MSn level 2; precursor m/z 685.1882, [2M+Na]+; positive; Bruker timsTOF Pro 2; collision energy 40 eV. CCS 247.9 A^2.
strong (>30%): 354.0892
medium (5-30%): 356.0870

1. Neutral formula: C16H17N3O3S
2. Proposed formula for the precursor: C32H34N6NaO6S2+
3. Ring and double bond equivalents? 10
